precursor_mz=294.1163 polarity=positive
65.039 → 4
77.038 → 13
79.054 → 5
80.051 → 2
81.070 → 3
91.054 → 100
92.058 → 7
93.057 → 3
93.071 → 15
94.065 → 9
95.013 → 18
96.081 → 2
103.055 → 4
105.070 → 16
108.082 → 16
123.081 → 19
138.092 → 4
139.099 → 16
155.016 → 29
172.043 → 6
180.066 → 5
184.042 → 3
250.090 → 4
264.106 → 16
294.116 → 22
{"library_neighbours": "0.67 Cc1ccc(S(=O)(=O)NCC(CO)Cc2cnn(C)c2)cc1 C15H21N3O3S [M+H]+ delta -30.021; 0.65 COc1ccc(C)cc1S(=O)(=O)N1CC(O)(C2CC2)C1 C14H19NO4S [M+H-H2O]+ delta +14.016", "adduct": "[M+H-H2O]+", "neutral_mass": "311.1191", "formula": "C15H21NO4S", "precursor_ion": "C15H20NO3S+", "neutral_losses": "CH2O (formaldehyde) to 264.106", "diagnostic_ions": "77.038 = phenyl", "groups": "alcohol, sulfonamide, benzene ring", "smiles": "Cc1cccc(S(=O)(=O)NC2CC(O)C23CCOCC3)c1", "instrument": "Bruker timsTOF Pro 2", "collision_energy": "20/40/60 eV combined", "ccs": "161.6"}
